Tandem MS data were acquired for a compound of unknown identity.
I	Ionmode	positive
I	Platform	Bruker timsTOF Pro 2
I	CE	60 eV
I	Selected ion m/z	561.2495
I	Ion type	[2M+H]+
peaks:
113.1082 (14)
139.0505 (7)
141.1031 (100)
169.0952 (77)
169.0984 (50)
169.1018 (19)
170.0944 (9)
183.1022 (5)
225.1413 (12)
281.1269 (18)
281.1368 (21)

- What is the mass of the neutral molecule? 280.1223
- Looking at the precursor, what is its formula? C28H35F2N4O6+
- What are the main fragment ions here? 169.0952 C8H13N2O2+, 141.1031 C7H13N2O+, 139.0505 C6H7N2O2+, 113.1082 C6H13N2+
- How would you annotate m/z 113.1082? C6H13N2+
- What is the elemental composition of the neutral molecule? C14H17FN2O3
- What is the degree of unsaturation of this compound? 7
- What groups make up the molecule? lactam, benzene ring, piperazine, aryl fluoride
- Assigned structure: CCN1CCN(CCOc2ccc(F)cc2)C(=O)C1=O
